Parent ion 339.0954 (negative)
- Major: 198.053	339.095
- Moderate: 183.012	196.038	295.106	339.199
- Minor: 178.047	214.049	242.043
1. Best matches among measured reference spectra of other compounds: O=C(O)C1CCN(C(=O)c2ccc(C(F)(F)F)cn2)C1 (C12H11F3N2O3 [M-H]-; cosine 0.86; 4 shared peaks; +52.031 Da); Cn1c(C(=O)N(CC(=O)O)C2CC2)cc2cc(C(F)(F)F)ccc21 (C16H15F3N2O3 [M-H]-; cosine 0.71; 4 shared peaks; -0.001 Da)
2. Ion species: [M-H]-
3. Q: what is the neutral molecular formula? C16H15F3N2O3
4. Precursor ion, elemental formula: C16H14F3N2O3-
5. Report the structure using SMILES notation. c1(C(F)(F)F)ccc2c(c1)cc(C(=O)N1CCC(C(=O)O)C1)n2C
6. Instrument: Orbitrap ID-X
7. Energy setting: stepped or merged NCE 20/30/45/60
